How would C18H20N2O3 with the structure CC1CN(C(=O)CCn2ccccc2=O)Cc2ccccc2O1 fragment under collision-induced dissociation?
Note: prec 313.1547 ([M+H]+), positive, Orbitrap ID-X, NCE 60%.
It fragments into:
m/z  rel_int  ion
96.0443  100  C5H6NO+
58.0651  57  C3H8N+
55.0178  56  C3H3O+
112.0757  34  C6H10NO+
107.0492  9  C7H7O+
150.0552  4  C8H8NO2+
